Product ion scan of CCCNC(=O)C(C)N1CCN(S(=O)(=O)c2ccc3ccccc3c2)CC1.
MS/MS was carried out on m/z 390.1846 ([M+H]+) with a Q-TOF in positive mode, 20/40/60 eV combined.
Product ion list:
303.1166 | 1.00 C16H19N2O2S+
390.1857 | 0.53 C20H28N3O3S+
97.0767 | 0.14 C5H9N2+
113.1080 | 0.08 C6H13N2+
111.0925 | 0.08 C6H11N2+
112.1000 | 0.07 C6H12N2+
305.1154 | 0.07
70.0654 | 0.06 C4H8N+
